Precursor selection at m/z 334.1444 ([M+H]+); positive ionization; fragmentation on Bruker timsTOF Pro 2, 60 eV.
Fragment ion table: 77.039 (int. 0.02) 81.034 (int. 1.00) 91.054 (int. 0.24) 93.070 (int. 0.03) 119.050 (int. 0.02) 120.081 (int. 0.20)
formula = C21H19NO3
smiles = Cc1ccc(N(Cc2ccco2)C(=O)C2Cc3ccccc3O2)cc1
